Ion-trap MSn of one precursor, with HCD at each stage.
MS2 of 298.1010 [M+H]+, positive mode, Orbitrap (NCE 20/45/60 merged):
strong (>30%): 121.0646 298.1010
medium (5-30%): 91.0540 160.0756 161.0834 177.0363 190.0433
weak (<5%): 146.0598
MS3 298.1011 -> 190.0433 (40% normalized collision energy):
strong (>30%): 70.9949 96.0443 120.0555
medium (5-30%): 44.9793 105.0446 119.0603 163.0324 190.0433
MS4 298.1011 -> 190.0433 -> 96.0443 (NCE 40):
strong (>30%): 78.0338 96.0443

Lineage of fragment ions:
C16H16N3OS+ -(C7H8O)-> C9H8N3S+
{"formula": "C16H15N3OS", "smiles": "COc1cccc(Cc2csc(Nc3ccccn3)n2)c1"}
